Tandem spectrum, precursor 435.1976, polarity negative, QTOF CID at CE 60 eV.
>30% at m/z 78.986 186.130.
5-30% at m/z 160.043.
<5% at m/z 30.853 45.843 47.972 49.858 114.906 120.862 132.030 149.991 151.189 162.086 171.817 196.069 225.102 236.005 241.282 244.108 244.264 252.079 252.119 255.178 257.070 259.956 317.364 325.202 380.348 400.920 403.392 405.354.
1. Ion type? [M+HCOO]-
2. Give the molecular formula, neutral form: C21H30N2O3S
3. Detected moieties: sulfone; urea; benzene ring
4. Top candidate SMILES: CCc1ccc(C2=CCN(C(=O)NC3CCC(S(C)(=O)=O)CC3)CC2)cc1
5. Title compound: 4-(4-ethylphenyl)-N-(4-methanesulfonylcyclohexyl)-1,2,3,6-tetrahydropyridine-1-carboxamide
